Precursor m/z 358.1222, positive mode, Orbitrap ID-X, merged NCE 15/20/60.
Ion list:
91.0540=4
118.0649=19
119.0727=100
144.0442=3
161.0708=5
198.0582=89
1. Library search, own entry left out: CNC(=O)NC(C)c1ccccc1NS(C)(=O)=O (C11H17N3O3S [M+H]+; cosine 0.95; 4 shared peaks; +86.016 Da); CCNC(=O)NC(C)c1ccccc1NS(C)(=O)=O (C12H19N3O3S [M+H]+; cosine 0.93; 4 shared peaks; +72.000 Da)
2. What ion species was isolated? [M+H]+
3. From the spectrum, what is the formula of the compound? C18H19N3O3S
4. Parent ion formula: C18H20N3O3S+
5. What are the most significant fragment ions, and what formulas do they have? 198.0582 C9H12NO2S+, 161.0708 C9H9N2O+, 144.0442 C9H6NO+, 119.0727 C8H9N+, 118.0649 C8H8N+, 91.0540 C7H7+
6. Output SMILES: CC(NC(=O)c1cccc(CC#N)c1)c1ccccc1NS(C)(=O)=O
